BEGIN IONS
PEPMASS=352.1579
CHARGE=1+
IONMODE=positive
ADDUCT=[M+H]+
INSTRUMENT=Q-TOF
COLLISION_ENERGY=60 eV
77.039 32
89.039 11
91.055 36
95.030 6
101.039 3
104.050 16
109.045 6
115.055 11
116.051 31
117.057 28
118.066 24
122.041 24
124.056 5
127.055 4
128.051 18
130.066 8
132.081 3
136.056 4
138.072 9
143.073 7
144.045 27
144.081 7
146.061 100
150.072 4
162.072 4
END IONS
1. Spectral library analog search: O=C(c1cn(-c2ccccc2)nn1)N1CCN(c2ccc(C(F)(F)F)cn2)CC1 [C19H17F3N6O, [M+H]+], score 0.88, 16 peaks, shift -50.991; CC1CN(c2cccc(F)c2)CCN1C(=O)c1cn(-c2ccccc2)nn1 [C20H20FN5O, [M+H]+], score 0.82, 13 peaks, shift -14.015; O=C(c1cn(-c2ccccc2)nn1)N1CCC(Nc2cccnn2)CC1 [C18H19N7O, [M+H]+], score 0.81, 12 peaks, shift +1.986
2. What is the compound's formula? C19H18FN5O
3. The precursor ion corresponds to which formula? C19H19FN5O+
4. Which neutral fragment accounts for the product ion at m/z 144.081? C9H9FN4O
5. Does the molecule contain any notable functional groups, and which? amide, aniline nitrogen, benzene ring, piperazine, aryl fluoride
6. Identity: 1-(2-fluorophenyl)-4-(1-phenyl-1H-1,2,3-triazole-4-carbonyl)piperazine
7. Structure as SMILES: O=C(c1cn(-c2ccccc2)nn1)N1CCN(c2ccccc2F)CC1
